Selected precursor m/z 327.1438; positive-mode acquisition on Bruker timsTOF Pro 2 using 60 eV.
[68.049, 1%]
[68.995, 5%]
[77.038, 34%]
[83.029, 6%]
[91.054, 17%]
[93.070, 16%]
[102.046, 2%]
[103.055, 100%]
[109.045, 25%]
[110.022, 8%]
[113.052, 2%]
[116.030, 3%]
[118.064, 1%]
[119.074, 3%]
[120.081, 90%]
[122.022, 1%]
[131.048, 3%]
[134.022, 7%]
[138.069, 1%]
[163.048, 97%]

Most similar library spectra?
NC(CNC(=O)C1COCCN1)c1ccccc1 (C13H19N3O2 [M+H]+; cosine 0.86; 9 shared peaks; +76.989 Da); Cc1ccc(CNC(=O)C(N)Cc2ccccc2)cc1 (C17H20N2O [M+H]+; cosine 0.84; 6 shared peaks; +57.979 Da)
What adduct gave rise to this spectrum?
[M+H]+
What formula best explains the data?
C15H17F3N4O
Ion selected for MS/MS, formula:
C15H18F3N4O+
Neutral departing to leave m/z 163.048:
C9H12N2O
What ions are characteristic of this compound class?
120.081 = phenylalanine immonium; 91.054 = benzyl/tropylium; 77.038 = phenyl
From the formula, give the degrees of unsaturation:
8
Proposed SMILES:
Cn1cc(CNC(=O)C(N)Cc2ccccc2)c(C(F)(F)F)n1
